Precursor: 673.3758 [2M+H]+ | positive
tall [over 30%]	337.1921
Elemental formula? C21H24N2O2. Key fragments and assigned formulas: 337.1921 C21H25N2O2+. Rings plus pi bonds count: 11. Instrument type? Bruker timsTOF Pro 2. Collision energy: 20 eV. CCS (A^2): 256.9.
